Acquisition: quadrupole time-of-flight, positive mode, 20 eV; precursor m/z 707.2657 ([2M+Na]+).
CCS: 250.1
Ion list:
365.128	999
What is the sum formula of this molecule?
C19H19FN2O3
Best-matching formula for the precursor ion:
C38H38F2N4NaO6+
Unsaturation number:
11
